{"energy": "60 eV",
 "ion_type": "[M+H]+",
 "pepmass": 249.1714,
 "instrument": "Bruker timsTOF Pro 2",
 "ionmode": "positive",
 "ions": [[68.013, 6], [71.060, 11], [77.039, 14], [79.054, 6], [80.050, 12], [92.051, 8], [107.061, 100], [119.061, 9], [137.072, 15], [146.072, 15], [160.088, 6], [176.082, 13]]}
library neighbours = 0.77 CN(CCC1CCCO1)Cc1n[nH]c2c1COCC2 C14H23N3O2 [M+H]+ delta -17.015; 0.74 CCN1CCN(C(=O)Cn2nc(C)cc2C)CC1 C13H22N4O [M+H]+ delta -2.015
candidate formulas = C13H20N4O (+1.7 ppm), C10H21FN4O2 (-2.9 ppm), C13H28S2 (+3.5 ppm), C12H25ClN2O (-5.7 ppm); 6 CHNOPSFCl formulas within 10 ppm
formula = C13H20N4O
smiles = NC12CCC1CN(Cc1n[nH]c3c1COCC3)C2
